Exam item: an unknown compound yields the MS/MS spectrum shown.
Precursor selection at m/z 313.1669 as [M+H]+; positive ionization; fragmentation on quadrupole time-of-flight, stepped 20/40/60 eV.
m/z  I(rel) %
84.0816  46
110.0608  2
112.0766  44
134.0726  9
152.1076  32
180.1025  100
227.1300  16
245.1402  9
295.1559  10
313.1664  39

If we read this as [M+H]+, the neutral should be 313.1669 - 1.0073 = 312.1596 Da.
Formula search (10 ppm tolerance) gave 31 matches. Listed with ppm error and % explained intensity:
C15H25N2O3P -2.1 ppm, 100%
C16H25ClN2O2 -2.7 ppm, 100%
C17H20N4O2 +3.2 ppm, 100%
C10H17FN10O +8.1 ppm, 100%
Result: C17H20N4O2 (+3.2 ppm, RDBE 10). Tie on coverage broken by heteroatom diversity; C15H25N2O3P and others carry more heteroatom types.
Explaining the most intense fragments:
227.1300 C13H15N4+, loss of C4H6O2
180.1025 C10H14NO2+, loss of C7H7N3
152.1076 C9H14NO+, loss of C8H7N3O
112.0766 C6H10NO+, loss of C11H11N3O
84.0816 C5H10N+, loss of C12H11N3O2; tetrahydropyridinium (piperidine type)
Portions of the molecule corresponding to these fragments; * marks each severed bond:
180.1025 *C(=O)C1CCCN(C(=O)C2CC2)C1
152.1076 *C1CCCN(C(=O)C2CC2)C1
84.0816 *C1CCCN(*)C1
Structure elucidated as O=C(Nc1ccc2[nH]ncc2c1)C1CCCN(C(=O)C2CC2)C1; its formula is C17H20N4O2.
